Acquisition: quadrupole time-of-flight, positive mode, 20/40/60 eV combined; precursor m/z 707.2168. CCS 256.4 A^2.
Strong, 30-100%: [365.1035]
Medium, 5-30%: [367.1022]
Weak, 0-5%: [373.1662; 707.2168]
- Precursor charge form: [2M+Na]+
- Monoisotopic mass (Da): 342.1135
- Molecular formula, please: C19H19ClN2O2
